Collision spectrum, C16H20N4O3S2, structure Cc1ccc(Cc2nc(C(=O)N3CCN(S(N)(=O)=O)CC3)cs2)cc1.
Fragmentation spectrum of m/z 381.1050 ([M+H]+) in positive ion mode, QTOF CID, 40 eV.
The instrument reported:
105.0704 84 C8H9+
148.0349 55
215.0644 68 C12H11N2S+
216.0483 999 C12H10NOS+
234.0589 92
259.0904 562 C14H15N2OS+
284.1226 57 C16H18N3S+
285.1063 41 C16H17N2OS+
302.1333 155 C16H20N3OS+
CCS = 182.8
